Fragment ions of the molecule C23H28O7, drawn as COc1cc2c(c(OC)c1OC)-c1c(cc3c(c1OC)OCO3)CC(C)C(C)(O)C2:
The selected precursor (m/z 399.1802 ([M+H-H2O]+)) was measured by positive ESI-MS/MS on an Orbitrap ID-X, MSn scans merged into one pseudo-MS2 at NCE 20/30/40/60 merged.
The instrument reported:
n	Ion m/z	Int. [%]	annotation
1	255.0659	22	C15H11O4+
2	285.0764	21	C16H13O5+
3	299.0925	49	C17H15O5+
4	316.0946	20	C17H16O6+
5	326.1151	31	C19H18O5+
6	330.1098	89	C18H18O6+
7	337.1435	42	C21H21O4+
8	343.1178	20	C19H19O6+
9	357.1327	21	C20H21O6+
10	368.1616	63	C22H24O5+
11	369.1696	59	C22H25O5+
12	399.1805	100	C23H27O6+
